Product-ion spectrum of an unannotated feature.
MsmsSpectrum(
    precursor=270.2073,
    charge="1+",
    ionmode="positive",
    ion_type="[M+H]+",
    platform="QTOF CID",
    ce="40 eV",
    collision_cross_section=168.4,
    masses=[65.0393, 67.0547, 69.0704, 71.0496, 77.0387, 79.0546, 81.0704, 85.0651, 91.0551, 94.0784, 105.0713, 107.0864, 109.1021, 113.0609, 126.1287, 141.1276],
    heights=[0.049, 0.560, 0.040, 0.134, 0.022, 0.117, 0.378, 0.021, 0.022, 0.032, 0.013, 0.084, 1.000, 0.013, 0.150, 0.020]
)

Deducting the [M+H]+ adduct from the precursor gives 270.2073 - 1.0073 = 269.2000 Da.
Against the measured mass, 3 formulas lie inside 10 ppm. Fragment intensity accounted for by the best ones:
C15H27NO3 +3.5 ppm, 97%
C13H24FN5 -5.8 ppm, 93%
C8H24FN7O2 +9.2 ppm, 2%
The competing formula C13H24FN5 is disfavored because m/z 113.0609, explained by C15H27NO3 as C6H9O2+, is not a subformula ion of it.
Most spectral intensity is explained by C15H27NO3; it sits at +3.5 ppm with RDBE 3.
Fragment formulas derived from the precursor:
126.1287 C8H16N+, loss of C7H12O3
109.1021 C8H13+, loss of C7H15NO3
81.0704 C6H9+, loss of C9H19NO3
71.0496 C4H7O+, loss of C11H21NO2
67.0547 C5H7+, loss of C10H21NO3
Bond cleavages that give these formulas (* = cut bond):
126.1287 *NC1C(C)(C)C(*)C1(C)C
109.1021 *C1C(C)(C)C(*)C1(C)C
71.0496 *C1CCCO1
Name: N-(3-methoxy-2,2,4,4-tetramethylcyclobutyl)-2-(oxolan-2-yl)acetamide; Formula: C15H27NO3; SMILES: COC1C(C)(C)C(NC(=O)CC2CCCO2)C1(C)C
